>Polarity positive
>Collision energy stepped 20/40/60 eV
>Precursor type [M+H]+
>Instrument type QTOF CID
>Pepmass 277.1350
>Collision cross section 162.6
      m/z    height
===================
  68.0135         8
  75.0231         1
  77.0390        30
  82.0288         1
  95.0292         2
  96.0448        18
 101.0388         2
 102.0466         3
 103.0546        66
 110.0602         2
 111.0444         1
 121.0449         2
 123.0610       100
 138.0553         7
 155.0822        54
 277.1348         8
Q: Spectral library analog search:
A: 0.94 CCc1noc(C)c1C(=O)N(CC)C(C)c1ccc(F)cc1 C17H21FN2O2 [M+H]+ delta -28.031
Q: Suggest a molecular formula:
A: C15H17FN2O2
Q: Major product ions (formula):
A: 155.0822 C7H11N2O2+; 138.0553 C7H8NO2+; 123.0610 C8H8F+; 103.0546 C8H7+; 96.0448 C5H6NO+; 77.0390 C6H5+; 68.0135 C3H2NO+
Q: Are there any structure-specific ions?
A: 77.0390 = phenyl
Q: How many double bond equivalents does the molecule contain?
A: 8
Q: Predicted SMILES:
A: CCc1noc(C)c1C(=O)NC(C)c1cccc(F)c1
